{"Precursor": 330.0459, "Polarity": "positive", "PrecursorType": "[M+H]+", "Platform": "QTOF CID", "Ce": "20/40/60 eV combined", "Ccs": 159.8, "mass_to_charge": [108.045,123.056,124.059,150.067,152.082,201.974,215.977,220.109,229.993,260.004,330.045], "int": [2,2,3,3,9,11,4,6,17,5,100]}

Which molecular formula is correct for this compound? C12H16BrN3O3. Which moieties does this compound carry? morpholine, aryl bromide. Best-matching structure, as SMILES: Cn1ncc(N2CCOC3(CCOC3)C2)c(Br)c1=O.
